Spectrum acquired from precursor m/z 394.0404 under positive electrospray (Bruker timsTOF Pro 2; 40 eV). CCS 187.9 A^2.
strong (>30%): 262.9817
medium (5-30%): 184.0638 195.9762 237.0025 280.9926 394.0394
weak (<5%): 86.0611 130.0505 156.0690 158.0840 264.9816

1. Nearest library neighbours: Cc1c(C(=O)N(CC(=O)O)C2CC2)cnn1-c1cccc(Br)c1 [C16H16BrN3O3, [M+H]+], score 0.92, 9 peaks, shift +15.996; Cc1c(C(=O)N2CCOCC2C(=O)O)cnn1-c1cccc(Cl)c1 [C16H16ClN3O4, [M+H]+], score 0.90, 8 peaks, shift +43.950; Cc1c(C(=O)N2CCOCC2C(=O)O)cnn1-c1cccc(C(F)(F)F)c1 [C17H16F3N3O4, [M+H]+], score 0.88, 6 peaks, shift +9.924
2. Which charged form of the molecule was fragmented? [M+H]+
3. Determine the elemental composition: C16H16BrN3O4
4. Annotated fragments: 262.9817 C11H8BrN2O+, 237.0025 C10H10BrN2+, 184.0638 C11H8N2O+, 156.0690 C10H8N2+, 130.0505 C5H8NO3+
5. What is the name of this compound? 4-[1-(3-bromophenyl)-5-methyl-1H-pyrazole-4-carbonyl]morpholine-3-carboxylic acid
6. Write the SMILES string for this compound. Cc1c(C(=O)N2CCOCC2C(=O)O)cnn1-c1cccc(Br)c1
